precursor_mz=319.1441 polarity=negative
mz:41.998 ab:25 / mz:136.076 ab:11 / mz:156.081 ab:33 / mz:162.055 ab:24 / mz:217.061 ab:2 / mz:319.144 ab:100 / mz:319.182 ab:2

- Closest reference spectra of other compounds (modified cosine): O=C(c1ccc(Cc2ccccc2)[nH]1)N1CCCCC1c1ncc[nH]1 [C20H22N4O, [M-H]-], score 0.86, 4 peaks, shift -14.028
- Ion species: [M-H]-
- Neutral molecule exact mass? 320.1525
- What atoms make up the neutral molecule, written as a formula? C20H20N2O2
- State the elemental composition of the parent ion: C20H19N2O2-
- Connectivity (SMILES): c1ccc(C(C(=O)NCCc2ccc(O)cc2)n2cccc2)cc1
- Instrument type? Orbitrap ID-X
- Which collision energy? 20% (normalized)
